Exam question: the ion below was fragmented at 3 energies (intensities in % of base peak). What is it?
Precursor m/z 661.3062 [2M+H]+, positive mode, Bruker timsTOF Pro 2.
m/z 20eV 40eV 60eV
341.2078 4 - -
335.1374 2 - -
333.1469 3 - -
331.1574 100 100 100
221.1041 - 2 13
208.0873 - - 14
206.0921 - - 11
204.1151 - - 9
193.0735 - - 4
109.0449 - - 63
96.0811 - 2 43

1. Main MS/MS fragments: 206.0921 C10H12N3O2+; 109.0449 C7H6F+; 96.0811 C6H10N+
2. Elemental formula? C17H19FN4O2
3. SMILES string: O=C(Cc1noc(C23CCC2CNC3)n1)NCc1cccc(F)c1
